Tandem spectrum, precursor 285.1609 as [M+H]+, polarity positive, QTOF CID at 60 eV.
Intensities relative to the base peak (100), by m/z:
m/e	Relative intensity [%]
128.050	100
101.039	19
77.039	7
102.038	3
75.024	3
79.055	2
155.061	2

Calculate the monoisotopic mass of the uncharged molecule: 284.1525
Anyone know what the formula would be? C17H20N2O2
Elemental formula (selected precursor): C17H21N2O2+
Peaks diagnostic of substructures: 77.039 = phenyl
Chemical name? N-[1-(1-methoxycyclobutyl)ethyl]isoquinoline-1-carboxamide
Propose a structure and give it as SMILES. COC1(C(C)NC(=O)c2nccc3ccccc23)CCC1
